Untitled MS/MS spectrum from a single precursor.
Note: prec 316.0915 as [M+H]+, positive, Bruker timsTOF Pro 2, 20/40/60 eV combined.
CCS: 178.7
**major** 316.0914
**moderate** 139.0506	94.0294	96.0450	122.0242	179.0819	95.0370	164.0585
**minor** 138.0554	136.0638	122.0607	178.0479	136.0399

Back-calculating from [M+H]+, 316.0915 - 1.0073 yields a neutral mass of 315.0842 Da.
My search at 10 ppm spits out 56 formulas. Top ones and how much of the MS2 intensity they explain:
C13H12F3N3O3 +3.6 ppm, 100%
C15H13N3O5 -4.1 ppm, 100%
C11H9N9O3 +4.4 ppm, 100%
Tie-break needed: C13H12F3N3O3 = C15H13N3O5 on fragment coverage. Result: C13H12F3N3O3 (+3.6 ppm, RDBE 8).
Interpreting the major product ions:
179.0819 C9H11N2O2+, loss of C4H2F3NO
139.0506 C6H7N2O2+, loss of C7H6F3NO
122.0242 C6H4NO2+, loss of C7H9F3N2O
96.0450 C5H6NO+, loss of C8H7F3N2O2
95.0370 C5H5NO+, loss of C8H8F3N2O2
Match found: C13H12F3N3O3 / CC(C)(NC(=O)c1cncc(O)c1)c1cc(C(F)(F)F)on1
